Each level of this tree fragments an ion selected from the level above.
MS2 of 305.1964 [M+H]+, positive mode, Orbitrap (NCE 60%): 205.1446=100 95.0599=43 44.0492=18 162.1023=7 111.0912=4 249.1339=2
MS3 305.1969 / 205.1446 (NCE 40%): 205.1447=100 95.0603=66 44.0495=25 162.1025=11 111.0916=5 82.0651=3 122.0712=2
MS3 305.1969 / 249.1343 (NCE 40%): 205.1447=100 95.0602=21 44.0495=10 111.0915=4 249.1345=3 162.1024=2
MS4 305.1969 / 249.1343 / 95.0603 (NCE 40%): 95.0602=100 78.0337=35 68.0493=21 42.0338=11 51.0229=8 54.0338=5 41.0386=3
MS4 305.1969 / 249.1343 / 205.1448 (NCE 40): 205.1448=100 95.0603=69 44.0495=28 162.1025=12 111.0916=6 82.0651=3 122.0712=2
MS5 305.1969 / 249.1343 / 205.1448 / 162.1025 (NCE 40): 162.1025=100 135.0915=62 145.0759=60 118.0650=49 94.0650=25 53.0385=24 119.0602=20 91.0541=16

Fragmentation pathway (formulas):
C16H25N4O2+, minus C5H8O2 gives C11H17N4+
C16H25N4O2+, minus C4H8 gives C12H17N4O2+, minus C7H10N2O2 gives C5H7N2+
C16H25N4O2+, minus C4H8 gives C12H17N4O2+, minus CO2 gives C11H17N4+, minus C2H5N gives C9H12N3+
Question: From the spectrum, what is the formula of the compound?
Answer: C16H24N4O2
Question: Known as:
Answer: tert-butyl 5-(6-methylpyrimidin-4-yl)hexahydropyrrolo[3,4-c]pyrrole-2(1H)-carboxylate
Question: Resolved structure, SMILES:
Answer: Cc1cc(N2CC3CN(C(=O)OC(C)(C)C)CC3C2)ncn1
